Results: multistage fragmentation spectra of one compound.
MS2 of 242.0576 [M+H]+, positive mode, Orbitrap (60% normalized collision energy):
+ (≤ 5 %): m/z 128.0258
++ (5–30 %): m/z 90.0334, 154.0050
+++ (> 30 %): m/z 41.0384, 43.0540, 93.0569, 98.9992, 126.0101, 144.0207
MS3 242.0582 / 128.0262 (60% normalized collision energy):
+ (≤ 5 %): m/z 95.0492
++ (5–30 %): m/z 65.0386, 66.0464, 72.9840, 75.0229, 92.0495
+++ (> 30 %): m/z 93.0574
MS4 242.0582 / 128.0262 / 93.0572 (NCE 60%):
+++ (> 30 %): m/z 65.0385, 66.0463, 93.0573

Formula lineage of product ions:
C11H13ClNO3+, minus C5H6O3 gives C6H7ClN+, minus Cl gives C6H7N+
Q: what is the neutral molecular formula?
C11H12ClNO3
Candidate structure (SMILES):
CC(C)C(=O)Nc1ccc(Cl)c(C(=O)O)c1
